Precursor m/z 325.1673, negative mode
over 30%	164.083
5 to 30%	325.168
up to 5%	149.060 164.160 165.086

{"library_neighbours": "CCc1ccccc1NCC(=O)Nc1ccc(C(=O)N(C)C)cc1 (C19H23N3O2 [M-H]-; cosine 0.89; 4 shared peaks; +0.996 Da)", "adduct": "[M-H]-", "formula": "C18H22N4O2", "fragments": "164.083 C8H10N3O-", "smiles": "CCc1ccccc1CNC(=O)Nc1ccnc(C(=O)N(C)C)c1", "name": "4-({[(2-ethylphenyl)methyl]carbamoyl}amino)-N,N-dimethylpyridine-2-carboxamide", "instrument": "Bruker timsTOF Pro 2", "collision_energy": "20 eV", "ccs": "190.2"}
